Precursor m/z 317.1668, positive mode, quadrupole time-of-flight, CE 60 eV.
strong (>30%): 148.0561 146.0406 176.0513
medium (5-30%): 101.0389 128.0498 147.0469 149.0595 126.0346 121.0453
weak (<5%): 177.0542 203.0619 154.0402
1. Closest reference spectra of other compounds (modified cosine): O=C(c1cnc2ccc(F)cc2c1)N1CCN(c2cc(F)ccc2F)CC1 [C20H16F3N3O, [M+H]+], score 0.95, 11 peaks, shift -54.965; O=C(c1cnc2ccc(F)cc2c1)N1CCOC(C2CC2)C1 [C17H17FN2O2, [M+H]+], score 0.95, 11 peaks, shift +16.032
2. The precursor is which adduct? [M+H]+
3. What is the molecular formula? C18H21FN2O2
4. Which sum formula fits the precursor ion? C18H22FN2O2+
5. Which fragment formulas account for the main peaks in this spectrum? 176.0513 C10H7FNO+, 148.0561 C9H7FN+, 146.0406 C9H5FN+
6. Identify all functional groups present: amide; benzene ring; pyridine; morpholine; aryl fluoride
7. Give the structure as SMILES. c1c(F)ccc2ncc(C(=O)N3CC(C)(C)OC(C)(C)C3)cc12
